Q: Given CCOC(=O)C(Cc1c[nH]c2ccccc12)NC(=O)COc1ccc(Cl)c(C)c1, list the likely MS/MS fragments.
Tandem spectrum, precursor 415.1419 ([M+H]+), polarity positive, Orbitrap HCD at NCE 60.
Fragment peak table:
dominant (above 30% of base peak): 127.0309; 130.0652; 143.0730; 144.0809; 154.0652; 155.0259; 158.0839; 170.0602; 171.0919
intermediate (5-30%): 91.0542; 125.0153; 142.0652; 153.0214; 156.0810; 159.0916; 183.0919
